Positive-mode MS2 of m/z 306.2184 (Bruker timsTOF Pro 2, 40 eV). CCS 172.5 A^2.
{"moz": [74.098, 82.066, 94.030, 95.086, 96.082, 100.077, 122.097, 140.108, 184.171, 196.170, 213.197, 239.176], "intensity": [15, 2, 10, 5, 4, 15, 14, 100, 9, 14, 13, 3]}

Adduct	[M+H]+
Formula	C17H27N3O2
Name	N,N-diethyl-3-[1-(1H-pyrrole-2-carbonyl)piperidin-4-yl]propanamide
Smiles	CCN(CC)C(=O)CCC1CCN(C(=O)c2ccc[nH]2)CC1
